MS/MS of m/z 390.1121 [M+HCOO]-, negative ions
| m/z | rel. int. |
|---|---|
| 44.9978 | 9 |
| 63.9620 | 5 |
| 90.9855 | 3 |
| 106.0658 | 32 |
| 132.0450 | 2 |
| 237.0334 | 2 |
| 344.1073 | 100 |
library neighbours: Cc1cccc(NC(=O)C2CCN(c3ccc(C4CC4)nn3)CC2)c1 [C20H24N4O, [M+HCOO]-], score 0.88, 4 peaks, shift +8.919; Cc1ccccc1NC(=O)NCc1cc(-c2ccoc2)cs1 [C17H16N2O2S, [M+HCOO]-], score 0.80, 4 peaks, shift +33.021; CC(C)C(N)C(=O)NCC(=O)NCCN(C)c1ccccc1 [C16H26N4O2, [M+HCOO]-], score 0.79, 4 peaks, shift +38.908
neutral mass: 345.1147
candidate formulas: C18H12FN7 (+0.2 ppm), C9H23N5O5S2 (-0.5 ppm), C17H19N3O3S (-2.4 ppm), C11H18F3N3O6 (-2.5 ppm), C18H20NO4P (+2.6 ppm); 37 CHNOPSFCl formulas within 5 ppm
formula: C17H19N3O3S
precursor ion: C18H20N3O5S-
fragments: 344.1073 C17H18N3O3S-; 106.0658 C7H8N-; 63.9620 O2S-
neutral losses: CH2O2 (formic acid from the adduct) to 344.1073
smiles: Cc1ccc(CC(=O)Nc2cccc(N3CCCS3(=O)=O)c2)cn1
instrument: Orbitrap ID-X
collision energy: NCE 15/20/60 merged
